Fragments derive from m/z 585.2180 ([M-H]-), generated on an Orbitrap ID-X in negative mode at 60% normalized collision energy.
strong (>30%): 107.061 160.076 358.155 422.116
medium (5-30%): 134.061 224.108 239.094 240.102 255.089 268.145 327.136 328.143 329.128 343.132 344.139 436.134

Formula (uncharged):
C32H34N4O5S
Structural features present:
amide, methoxy, aniline nitrogen, sulfonamide, benzene ring
Give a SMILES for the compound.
COc1ccc(-c2cccc(C(=O)N(C)C)c2)cc1S(=O)(=O)Nc1cccc(NCCNC(=O)c2cccc(C)c2)c1
Name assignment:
Orexin 2 Receptor Agonist
